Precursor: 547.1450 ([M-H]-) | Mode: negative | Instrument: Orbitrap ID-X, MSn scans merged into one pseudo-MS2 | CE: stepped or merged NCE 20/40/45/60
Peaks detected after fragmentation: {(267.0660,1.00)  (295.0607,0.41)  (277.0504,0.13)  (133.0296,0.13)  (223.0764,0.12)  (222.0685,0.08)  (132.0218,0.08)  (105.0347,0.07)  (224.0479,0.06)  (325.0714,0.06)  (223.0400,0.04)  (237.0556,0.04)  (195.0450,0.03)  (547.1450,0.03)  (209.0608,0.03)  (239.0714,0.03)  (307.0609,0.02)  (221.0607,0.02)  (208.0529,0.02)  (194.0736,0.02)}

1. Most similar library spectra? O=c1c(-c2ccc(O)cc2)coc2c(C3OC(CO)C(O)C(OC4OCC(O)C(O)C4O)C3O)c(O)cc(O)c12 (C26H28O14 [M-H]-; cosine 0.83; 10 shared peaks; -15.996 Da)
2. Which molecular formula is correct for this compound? C26H28O13
3. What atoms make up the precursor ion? C26H27O13-
4. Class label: Phenylpropanoids and polyketides / Isoflavonoids
5. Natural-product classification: Shikimates and Phenylpropanoids > Isoflavonoids
6. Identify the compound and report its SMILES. O=c1c(-c2ccc(O)cc2)coc2c(C3OC(COC4OCC(O)C(O)C4O)C(O)C(O)C3O)c(O)ccc12
7. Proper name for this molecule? Puerarin 6''-O-xyloside
